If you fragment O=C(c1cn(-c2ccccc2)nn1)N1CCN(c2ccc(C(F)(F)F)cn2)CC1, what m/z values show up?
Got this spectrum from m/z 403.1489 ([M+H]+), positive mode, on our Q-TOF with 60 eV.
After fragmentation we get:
30-100% | 116.0503	144.0452	146.0221 [C6H3F3N+]	146.0608
5-30% | 77.0389 [C6H5+]	91.0549	104.0500 [C7H6N+]	117.0573	118.0660	128.0513	144.0818	189.0638 [C8H8F3N2+]
Ion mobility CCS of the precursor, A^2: 190.4
